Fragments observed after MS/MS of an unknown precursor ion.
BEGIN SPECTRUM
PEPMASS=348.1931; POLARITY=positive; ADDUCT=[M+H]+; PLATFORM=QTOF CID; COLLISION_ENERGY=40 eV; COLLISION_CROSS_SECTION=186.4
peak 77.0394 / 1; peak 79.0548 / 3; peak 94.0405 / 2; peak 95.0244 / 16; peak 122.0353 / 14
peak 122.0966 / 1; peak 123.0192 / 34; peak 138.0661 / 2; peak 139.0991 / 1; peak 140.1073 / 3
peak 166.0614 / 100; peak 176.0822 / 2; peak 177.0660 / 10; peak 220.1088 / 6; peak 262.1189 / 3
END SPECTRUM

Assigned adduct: [M+H]+. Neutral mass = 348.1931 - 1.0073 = 347.1858 Da.
Neutral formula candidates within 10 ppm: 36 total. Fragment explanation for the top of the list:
C16H30NO5P -1.0 ppm, 100%
C16H22FN7O -3.3 ppm, 100%
C18H25N3O4 +3.8 ppm, 100%
Fragment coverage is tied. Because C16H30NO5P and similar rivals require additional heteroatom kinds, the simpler C18H25N3O4 is chosen (+3.8 ppm; RDBE 8).
The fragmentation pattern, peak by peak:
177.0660 C9H9N2O2+, loss of C9H17NO2
166.0614 C7H8N3O2+, loss of C11H18O2
123.0192 C5H3N2O2+, loss of C13H23NO2
122.0353 C5H4N3O+, loss of C13H22O3
95.0244 C4H3N2O+, loss of C14H23NO3
Fragment-to-structure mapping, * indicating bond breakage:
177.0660 *C(=O)c1cnc(OCC2CC2)cn1
123.0192 *Oc1cnc(C(*)=O)cn1
95.0244 *Oc1cnc(*)cn1
Taken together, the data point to COC1CCC2OCCN(C(=O)c3cnc(OCC4CC4)cn3)C2C1 (C18H25N3O4).
Note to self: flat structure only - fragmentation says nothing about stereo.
